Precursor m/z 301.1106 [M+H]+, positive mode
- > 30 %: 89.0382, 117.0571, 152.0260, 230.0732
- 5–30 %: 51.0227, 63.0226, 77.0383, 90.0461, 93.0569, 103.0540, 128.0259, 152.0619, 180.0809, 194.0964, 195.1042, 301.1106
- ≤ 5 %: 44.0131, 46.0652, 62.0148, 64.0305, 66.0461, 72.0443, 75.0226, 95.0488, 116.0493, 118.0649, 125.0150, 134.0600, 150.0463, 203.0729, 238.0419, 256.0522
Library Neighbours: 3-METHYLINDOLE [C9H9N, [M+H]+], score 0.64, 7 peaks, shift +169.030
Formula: C17H17ClN2O
Fragments: 230.0732 C14H13ClN+, 152.0260 C8H7ClN+, 117.0571 C8H7N+
Class: Organoheterocyclic compounds / Benzoxazines
Smiles: CCN=C1Nc2ccc(Cl)cc2C(C)(c2ccccc2)O1
Name: 6-chloro-N-ethyl-4-methyl-4-phenyl-3,1-benzoxazin-2-amine
Instrument: Orbitrap ID-X, MSn scans merged into one pseudo-MS2
Collision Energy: merged NCE 20/30/40/60
